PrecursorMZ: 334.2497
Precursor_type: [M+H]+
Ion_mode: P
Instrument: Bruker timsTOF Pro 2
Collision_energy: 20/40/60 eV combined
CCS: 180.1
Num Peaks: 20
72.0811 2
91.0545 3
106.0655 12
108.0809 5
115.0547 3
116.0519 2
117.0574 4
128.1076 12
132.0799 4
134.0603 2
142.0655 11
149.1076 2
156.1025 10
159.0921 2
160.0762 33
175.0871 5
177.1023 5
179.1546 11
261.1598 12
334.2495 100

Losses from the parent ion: C4H11N (diethylamine) to 261.1598. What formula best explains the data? C19H31N3O2. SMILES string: CCN(CC)Cc1cccc(NC(=O)C(C)NC(=O)C(C)(C)C)c1. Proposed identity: N-[1-({3-[(diethylamino)methyl]phenyl}carbamoyl)ethyl]-2,2-dimethylpropanamide.
